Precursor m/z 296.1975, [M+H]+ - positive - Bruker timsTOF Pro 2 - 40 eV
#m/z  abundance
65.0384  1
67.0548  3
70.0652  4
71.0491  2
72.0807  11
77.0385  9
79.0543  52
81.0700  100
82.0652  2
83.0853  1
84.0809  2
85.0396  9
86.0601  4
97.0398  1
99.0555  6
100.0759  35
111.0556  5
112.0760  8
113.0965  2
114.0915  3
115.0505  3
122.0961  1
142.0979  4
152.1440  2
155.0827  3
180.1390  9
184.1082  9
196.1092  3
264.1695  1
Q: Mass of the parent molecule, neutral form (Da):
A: 295.1896
Q: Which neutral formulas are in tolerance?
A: C12H26FN3O4 (-1.7 ppm), C15H25N3O3 (+2.1 ppm), C9H26N7O2P (+5.6 ppm); 13 CHNOPSFCl formulas within 10 ppm
Q: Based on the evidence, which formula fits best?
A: C15H25N3O3
Q: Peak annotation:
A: 100.0759 C5H10NO+, 81.0700 C6H9+, 79.0543 C6H7+
Q: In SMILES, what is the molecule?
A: COCC1(CN2CC(C)OC(c3nnc(C)o3)C2)CCC1
